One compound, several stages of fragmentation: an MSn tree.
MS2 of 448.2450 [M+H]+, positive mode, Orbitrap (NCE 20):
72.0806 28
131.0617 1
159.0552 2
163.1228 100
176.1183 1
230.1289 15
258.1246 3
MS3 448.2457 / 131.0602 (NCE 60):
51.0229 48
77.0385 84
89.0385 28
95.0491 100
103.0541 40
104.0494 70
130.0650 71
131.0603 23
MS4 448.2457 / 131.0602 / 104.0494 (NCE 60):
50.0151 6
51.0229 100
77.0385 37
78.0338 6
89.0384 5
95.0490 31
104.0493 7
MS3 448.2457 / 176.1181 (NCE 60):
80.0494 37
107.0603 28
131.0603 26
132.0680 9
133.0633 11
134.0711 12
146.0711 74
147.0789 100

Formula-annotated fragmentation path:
C24H30N7O2+, minus C16H23N5O2 gives C8H7N2+, minus CHN gives C7H6N+
C24H30N7O2+, minus C14H16N4O2 gives C10H14N3+
1. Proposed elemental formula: C24H29N7O2
2. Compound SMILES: CCCC(NC(=O)Cc1ccc(-n2cnnn2)cc1)C(=O)Nc1cccc(N2CCCC2)c1
